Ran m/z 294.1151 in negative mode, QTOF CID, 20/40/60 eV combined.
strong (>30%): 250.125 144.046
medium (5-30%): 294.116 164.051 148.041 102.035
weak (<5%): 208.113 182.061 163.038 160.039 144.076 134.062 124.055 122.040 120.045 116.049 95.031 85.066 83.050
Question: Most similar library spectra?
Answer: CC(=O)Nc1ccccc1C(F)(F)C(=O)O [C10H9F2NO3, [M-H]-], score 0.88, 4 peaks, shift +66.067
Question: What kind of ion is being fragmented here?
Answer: [M-H]-
Question: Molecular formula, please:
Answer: C15H18FNO4
Question: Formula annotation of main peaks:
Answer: 250.125 C14H17FNO2-; 144.046 C9H6NO-; 102.035 C7H4N-
Question: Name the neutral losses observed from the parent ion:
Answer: CO2 (carbon dioxide) to 250.125
Question: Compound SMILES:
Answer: O=C(O)Cc1ccc(NC(=O)COC2CCCC2)cc1F
